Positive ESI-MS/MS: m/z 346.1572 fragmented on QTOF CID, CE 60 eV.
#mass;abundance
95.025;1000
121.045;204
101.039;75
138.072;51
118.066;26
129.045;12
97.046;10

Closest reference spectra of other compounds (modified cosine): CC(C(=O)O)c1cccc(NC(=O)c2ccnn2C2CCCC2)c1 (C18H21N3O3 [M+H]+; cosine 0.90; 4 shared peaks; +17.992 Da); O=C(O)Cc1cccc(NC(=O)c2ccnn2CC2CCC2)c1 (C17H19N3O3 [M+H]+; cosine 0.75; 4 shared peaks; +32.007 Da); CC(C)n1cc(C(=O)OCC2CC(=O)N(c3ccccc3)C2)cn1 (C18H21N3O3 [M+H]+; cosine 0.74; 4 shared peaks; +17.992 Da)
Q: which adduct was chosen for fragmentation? [M+H]+
If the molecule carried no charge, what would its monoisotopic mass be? 345.1489
Formula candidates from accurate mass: C9H22F2N7O3P (+2.7 ppm), C18H20FN3O3 (+3.1 ppm), C12H22F3N3O5 (-3.6 ppm), C12H21FN7O2P (+6.0 ppm), C12H25ClFN3O5 (+9.4 ppm); 58 CHNOPSFCl formulas within 10 ppm
Candidate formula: C18H20FN3O3
The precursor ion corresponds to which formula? C18H21FN3O3+
Report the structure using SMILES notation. O=C(NCC(C(=O)O)c1ccc(F)cc1)c1ccnn1C1CCCC1
